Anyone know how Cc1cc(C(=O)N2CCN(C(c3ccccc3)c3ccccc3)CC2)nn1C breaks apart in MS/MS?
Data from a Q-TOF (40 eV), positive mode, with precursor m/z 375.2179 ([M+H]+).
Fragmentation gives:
strong (>30%): 167.0860 [C13H11+]
medium (5-30%): 152.0624 165.0703 [C13H9+] 166.0773 [C13H10+]
